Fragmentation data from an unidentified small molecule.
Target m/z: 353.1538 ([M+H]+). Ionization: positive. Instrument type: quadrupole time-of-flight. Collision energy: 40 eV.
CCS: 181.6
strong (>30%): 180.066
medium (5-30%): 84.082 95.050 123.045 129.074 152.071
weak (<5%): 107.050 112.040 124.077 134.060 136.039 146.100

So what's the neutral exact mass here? 352.1457
Precursor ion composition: C17H25N2O4S+
Note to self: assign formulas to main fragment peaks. 180.066 C9H10NO3+, 129.074 C7H13S+, 123.045 C7H7O2+, 95.050 C6H7O+, 84.082 C5H10N+
What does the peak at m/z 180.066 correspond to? C9H10NO3+
Neutral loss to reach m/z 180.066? C8H15NOS
Which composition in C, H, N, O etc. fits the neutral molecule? C17H24N2O4S
Anyone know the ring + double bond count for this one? 7
Functional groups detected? amide; imide; thioether
What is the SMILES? CCSC1CCCC1NC(=O)CN1C(=O)C2C3CCC(O3)C2C1=O
